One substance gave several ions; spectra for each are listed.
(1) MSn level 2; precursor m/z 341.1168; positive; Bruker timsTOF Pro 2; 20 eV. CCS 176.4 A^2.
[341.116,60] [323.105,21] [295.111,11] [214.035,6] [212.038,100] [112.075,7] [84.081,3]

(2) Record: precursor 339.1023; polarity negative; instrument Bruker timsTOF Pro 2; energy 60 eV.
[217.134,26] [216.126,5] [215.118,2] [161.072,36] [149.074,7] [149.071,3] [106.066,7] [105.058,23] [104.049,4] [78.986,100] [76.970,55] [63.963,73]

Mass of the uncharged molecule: 340.1095 from 341.1168 as [M+H]+, 340.1096 from 339.1023 as [M-H]-.
formula	C15H20N2O5S
fragments	from the [M+H]+ precursor, 323.105 C15H19N2O4S+, 295.111 C14H19N2O3S+, 212.038 C9H10NO3S+, 112.075 C6H10NO+
smiles	S(C)(=O)(=O)Nc1cc(C(=O)N2CCCC(C(=O)O)C2)ccc1C
